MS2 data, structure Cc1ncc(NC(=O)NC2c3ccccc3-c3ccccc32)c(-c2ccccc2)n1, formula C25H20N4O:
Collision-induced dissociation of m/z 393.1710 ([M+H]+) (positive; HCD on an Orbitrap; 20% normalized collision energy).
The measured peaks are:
LARGE | 165.0700 [C13H9+] 212.0821 [C12H10N3O+] 393.1712 [C25H21N4O+]
MEDIUM | 186.1027 [C11H12N3+]
